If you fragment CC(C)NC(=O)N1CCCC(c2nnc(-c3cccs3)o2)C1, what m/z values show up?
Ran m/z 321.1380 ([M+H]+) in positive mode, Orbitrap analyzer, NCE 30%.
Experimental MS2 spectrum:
110.9899:65 137.0168:70[C6H5N2S+] 150.9960:38[C6H3N2OS+] 207.0587:373[C10H11N2OS+] 236.0851:999[C11H14N3OS+] 262.0642:487[C12H12N3O2S+] 321.1380:35[C15H21N4O2S+]
